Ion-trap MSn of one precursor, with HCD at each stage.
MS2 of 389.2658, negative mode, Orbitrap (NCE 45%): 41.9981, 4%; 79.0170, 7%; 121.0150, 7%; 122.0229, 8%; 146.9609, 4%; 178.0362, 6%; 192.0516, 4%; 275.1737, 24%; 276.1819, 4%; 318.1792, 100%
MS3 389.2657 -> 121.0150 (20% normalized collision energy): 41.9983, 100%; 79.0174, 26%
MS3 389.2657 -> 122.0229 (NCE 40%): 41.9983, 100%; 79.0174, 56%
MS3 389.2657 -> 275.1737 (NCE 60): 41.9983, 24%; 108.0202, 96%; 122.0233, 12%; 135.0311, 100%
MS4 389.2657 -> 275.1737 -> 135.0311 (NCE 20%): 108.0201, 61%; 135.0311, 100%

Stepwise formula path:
C20H33N6O2- -(C6H12NO)-> C14H21N5O- -(C9H18N)-> C5H3N4O-
ADDUCT: [M-H]-
FORMULA: C20H34N6O2
SMILES: N1(CCCCCn2c(=O)[nH]c3c(N)nc(OC(C)CCC)nc32)CCCCC1
